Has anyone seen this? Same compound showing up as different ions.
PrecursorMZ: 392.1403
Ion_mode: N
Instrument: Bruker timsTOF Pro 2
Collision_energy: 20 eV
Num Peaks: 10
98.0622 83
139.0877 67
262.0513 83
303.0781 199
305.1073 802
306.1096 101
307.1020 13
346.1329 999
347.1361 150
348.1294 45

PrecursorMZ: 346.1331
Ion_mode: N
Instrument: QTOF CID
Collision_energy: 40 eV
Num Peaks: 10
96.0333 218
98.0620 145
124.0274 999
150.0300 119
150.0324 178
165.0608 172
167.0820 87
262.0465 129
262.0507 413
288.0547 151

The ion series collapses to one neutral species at 347.1421 from 392.1403 as [M+HCOO]-, 347.1404 from 346.1331 as [M-H]-.
Q: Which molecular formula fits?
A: C18H22ClN3O2
Q: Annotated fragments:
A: from the [M-H]- precursor, 288.0547 C14H11ClN3O2-; 167.0820 C8H11N2O2-; 150.0300 C6H4N3O2-; 98.0620 C5H8NO-
Q: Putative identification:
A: 1-[3-methyl-5-(propan-2-yl)-1,2-oxazol-4-yl]-3-[(1r,3r)-3-(4-chlorophenyl)cyclobutyl]urea
Q: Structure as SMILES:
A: CC(C)c1onc(C)c1NC(=O)NC1CC(c2ccc(Cl)cc2)C1
